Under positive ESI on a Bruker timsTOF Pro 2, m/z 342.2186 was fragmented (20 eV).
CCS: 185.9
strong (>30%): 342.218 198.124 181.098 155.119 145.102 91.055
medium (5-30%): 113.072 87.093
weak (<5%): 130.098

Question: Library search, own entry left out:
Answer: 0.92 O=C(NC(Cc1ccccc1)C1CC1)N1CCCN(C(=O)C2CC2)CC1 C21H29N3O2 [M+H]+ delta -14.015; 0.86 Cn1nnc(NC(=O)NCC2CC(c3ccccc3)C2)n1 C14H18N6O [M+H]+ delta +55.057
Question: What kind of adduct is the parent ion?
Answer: [M+H]+
Question: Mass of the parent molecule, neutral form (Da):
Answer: 341.2103
Question: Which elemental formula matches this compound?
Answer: C20H27N3O2
Question: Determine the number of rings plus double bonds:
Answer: 9
Question: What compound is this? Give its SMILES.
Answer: O=C(NC(Cc1ccccc1)C1CC1)N1CCN(C(=O)C2CC2)CC1
